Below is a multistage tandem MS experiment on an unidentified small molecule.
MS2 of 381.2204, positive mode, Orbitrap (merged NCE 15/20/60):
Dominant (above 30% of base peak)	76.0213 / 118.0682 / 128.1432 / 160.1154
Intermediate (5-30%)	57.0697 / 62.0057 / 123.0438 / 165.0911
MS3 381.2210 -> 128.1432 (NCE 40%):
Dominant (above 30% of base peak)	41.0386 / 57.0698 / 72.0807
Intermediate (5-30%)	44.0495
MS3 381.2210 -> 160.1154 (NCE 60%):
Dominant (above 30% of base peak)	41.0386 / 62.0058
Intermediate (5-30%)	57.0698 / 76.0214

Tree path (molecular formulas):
C20H33N2O3S+ -(C12H15NO3S)-> C8H18N+
C20H33N2O3S+ -(C12H15NO3)-> C8H18NS+
{"adduct": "[M+H]+", "formula": "C20H32N2O3S", "smiles": "c1ccc2c(c1OC(=O)N(C)SN(CCCC)CCCC)OC(C)(C)C2", "name": "Carbosulfan"}
